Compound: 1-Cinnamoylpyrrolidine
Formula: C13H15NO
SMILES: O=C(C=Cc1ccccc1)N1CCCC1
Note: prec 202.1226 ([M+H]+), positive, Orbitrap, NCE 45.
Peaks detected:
131.049|100 C9H7O+;
103.054|58 C8H7+;
55.054|11 C4H7+;
72.080|10 C4H10N+;
98.060|6 C5H8NO+;
202.123|6 C13H16NO+
